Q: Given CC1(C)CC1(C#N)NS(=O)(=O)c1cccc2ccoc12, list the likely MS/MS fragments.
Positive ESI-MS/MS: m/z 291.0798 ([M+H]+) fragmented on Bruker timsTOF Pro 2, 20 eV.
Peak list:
>30%: [117.035, 180.995]
5-30%: [89.038, 89.042, 94.066, 109.076, 110.086, 145.041, 264.069, 291.079]
<5%: [93.057, 95.062, 107.050, 126.081, 135.041, 137.008, 166.003]
Ion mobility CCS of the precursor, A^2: 163.6
